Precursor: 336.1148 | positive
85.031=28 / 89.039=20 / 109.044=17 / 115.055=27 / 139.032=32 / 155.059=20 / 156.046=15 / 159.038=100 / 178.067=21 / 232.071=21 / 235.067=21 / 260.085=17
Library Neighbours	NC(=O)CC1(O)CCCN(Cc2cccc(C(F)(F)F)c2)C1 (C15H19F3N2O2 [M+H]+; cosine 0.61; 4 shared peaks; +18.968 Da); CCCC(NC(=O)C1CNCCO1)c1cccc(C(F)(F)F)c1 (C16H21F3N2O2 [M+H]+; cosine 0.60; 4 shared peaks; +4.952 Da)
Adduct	[M+H]+
Neutral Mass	335.1081
Formula	C16H15F2N3O3
Precursor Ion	C16H16F2N3O3+
Groups	carboxylic acid; amide; benzene ring; pyrazole
Smiles	Cn1ncc(C(=O)Nc2ccc(C3CC3C(=O)O)cc2)c1C(F)F
Instrument	Bruker timsTOF Pro 2
Collision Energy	60 eV
Ccs	181.6
